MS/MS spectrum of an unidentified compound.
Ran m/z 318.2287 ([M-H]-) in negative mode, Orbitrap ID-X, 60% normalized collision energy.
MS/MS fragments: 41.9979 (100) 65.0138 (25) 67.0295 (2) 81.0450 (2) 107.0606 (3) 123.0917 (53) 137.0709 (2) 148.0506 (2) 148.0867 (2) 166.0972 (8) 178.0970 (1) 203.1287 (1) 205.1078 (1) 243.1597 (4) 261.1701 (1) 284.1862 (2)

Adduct [M-H]- -> M = 318.2287 + 1.0073 = 319.2360 Da
Formula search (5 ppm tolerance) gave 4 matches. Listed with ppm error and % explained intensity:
C16H33NO5 +0.3 ppm, 48%
C17H37NS2 -2.4 ppm, 1%
C17H29N5O -3.9 ppm, 99%
C17H34FNOS +4.6 ppm, 48%
Checked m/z 123.0917 again - fits C7H11N2- under C17H29N5O, nothing fits under C16H33NO5.
Given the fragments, C17H29N5O is the most plausible formula (-3.9 ppm; RDBE 6).
Interpreting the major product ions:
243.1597 C14H19N4-, loss of C3H9NO
166.0972 C8H12N3O-, loss of C9H16N2
123.0917 C7H11N2-, loss of C10H17N3O
65.0138 C3HN2-, loss of C14H27N3O
41.9979 CNO-, loss of C16H28N4; cyanate
Substructures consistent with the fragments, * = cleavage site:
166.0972 *NC(=O)c1cc(C(C)(C)C)[nH]n1
123.0917 *c1cc(C(C)(C)C)[nH]n1
65.0138 *c1cc(*)[nH]n1
Match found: C17H29N5O / CC1(C)CC(=NNC(=O)c2cc(C(C)(C)C)[nH]n2)CC(C)(C)N1
